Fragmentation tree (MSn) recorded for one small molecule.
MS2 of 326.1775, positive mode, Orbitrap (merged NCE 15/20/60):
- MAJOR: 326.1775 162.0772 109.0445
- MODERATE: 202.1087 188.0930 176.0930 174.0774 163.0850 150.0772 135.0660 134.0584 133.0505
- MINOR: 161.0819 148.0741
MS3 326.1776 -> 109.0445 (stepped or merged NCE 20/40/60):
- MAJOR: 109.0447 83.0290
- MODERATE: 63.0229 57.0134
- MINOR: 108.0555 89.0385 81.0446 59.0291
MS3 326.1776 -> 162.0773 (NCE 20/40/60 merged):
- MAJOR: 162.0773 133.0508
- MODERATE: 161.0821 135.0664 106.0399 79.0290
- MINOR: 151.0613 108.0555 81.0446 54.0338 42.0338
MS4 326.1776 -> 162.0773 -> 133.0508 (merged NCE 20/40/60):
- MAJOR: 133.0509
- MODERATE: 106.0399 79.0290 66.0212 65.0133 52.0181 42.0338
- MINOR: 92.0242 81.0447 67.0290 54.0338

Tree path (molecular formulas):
C18H21FN5+ -(C11H15N5)-> C7H6F+
C18H21FN5+ -(C11H13F)-> C7H8N5+ -(CH3N)-> C6H5N4+
ADDUCT: [M+H]+
FORMULA: C18H20FN5
SMILES: Cn1cnc2c(N3CCC(Cc4ccc(F)cc4)CC3)ncnc21
